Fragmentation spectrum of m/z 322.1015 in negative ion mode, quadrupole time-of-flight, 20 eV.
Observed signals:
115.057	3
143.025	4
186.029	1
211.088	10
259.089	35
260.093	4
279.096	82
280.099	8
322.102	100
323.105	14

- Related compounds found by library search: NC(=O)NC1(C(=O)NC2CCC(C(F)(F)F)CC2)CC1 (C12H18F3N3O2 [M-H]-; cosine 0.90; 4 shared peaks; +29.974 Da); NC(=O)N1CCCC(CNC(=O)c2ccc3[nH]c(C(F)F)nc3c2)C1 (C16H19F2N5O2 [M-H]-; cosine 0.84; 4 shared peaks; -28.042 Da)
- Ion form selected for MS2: [M-H]-
- what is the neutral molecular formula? C15H15F2N3O3
- Structure, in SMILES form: NC(=O)c1nc2cc(NC(=O)C3(C(F)F)CCCC3)ccc2o1
